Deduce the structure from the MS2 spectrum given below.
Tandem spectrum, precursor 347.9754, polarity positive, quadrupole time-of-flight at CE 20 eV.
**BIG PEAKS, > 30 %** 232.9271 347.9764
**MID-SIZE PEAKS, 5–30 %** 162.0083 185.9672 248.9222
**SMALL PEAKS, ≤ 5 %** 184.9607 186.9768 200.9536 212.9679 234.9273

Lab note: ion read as [M+H]+, so M = 347.9754 - 1.0073 = 346.9681 Da.
Elemental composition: C9H10BrN5O3S, -1.9 ppm, RDBE 7.
Main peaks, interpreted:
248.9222 C7H6BrO3S+, loss of C2H5N5
232.9271 C7H6BrO2S+, loss of C2H5N5O
162.0083 C2H4N5O2S+, loss of C7H7BrO
Interpreted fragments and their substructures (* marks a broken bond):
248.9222 *S(=O)(=O)c1ccc(OC)c(Br)c1
162.0083 *S(=O)(=O)Nc1nnn(C)n1
The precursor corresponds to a C9H10BrN5O3S species with structure COc1ccc(S(=O)(=O)Nc2nnn(C)n2)cc1Br.
